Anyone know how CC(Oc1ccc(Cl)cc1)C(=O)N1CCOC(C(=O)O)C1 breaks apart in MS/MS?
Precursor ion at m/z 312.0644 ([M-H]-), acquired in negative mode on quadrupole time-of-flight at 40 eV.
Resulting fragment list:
m/z | Height | Ion
---: | ---: | ---:
126.9958 | 100 | C6H4ClO-
130.0515 | 7 | C5H8NO3-
152.0274 | 26 | C8H7ClN-
